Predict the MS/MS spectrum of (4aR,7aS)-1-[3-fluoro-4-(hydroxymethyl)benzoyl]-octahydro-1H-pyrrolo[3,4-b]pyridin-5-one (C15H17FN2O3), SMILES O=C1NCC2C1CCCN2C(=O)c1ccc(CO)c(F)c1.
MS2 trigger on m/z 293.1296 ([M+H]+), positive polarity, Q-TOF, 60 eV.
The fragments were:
(77.039 3) <C6H5+>
(81.013 7)
(97.045 5) <C6H6F+>
(107.029 100) <C7H4F+>
(125.040 3) <C7H6FO+>
(153.035 9) <C8H6FO2+>
